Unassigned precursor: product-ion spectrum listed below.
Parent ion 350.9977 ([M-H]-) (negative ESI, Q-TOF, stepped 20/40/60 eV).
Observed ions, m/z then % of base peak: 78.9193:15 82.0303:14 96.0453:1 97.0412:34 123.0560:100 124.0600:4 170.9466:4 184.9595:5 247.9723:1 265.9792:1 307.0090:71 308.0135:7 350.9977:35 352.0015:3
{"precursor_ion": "C14H12BrN2O4-", "fragments": "307.0090 C13H12BrN2O2-, 123.0560 C6H7N2O-, 97.0412 C4H5N2O-", "formula": "C14H13BrN2O4", "smiles": "O=C(O)c1coc(CN2CCOc3cc(Br)ccc3C2)n1"}
